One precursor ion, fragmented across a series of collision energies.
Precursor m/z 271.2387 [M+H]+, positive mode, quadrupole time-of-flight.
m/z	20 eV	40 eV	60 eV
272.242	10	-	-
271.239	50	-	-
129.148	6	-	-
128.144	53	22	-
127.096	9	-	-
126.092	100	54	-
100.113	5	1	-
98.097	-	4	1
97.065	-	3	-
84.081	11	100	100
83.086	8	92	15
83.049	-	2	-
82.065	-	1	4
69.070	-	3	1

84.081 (C5H10N+) becomes the base peak at high energy, while 126.092 (C7H12NO+) holds that role at low energy.
What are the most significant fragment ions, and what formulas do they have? 128.144 C8H18N+; 126.092 C7H12NO+; 84.081 C5H10N+; 83.086 C6H11+
Formula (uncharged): C15H30N2O2
Library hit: N-[4-hydroxy-2-(2-methylpropyl)butyl]-2,2-dimethylpyrrolidine-1-carboxamide
Resolved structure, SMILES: CC(C)CC(CCO)CNC(=O)N1CCCC1(C)C
